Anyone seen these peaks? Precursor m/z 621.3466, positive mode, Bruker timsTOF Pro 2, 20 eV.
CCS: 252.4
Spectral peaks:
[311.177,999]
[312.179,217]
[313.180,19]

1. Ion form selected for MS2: [2M+H]+
2. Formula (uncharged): C16H23FN2O3
3. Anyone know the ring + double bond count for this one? 6
